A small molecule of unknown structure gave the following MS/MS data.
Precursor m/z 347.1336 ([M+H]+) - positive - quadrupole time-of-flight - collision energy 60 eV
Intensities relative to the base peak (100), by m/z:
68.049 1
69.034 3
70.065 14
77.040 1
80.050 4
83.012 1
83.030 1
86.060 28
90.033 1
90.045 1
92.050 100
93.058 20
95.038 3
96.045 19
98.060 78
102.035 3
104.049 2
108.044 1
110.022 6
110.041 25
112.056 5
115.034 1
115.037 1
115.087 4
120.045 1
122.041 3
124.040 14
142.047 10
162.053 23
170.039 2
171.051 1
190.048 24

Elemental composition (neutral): C14H17F3N4O3. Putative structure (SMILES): NC(=O)C1CCN(C(=O)NCc2cccnc2OCC(F)(F)F)C1.
